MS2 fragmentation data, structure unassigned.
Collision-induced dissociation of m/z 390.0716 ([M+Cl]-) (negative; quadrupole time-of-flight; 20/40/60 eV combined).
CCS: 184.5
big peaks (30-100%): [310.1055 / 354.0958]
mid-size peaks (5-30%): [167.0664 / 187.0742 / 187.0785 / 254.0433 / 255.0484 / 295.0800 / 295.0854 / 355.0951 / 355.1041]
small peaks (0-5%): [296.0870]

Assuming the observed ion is [M+Cl]-, M is 390.0716 - 34.9694 = 355.1022 Da.
Formula: C17H16F3NO4, -2.7 ppm, RDBE 9 (one of 91 candidates at 10 ppm).
Key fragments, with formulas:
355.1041 C17H16F3NO4-, loss of a chlorine radical (Cl)
354.0958 C17H15F3NO4-, loss of hydrogen chloride (ClH)
310.1055 C16H15F3NO2-, loss of CHClO2
187.0742 C10H10F3-, loss of C7H6ClNO4
167.0664 C10H9F2-, loss of C7H7ClFNO4
For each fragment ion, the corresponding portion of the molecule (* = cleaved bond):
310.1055 *c1coc(C(=O)NCC(C)(C)c2ccc(C(F)(F)F)cc2)c1
187.0742 *C(C)(C)c1ccc(C(F)(F)F)cc1
Solution: 5-({2-methyl-2-[4-(trifluoromethyl)phenyl]propyl}carbamoyl)furan-3-carboxylic acid (C17H16F3NO4), SMILES c1cc(C(C)(C)CNC(=O)c2cc(C(=O)O)co2)ccc1C(F)(F)F.
